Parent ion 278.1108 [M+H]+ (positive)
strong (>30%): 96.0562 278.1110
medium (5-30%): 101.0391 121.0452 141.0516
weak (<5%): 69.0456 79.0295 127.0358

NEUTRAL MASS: 277.1027
FORMULA: C14H13F2N3O
PRECURSOR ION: C14H14F2N3O+
GROUPS: amide, benzene ring, aryl fluoride
SMILES: CC(CC(=O)Nc1cnccn1)c1ccc(F)cc1F
INSTRUMENT: Bruker timsTOF Pro 2
COLLISION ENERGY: 20/40/60 eV combined
CCS: 162.7
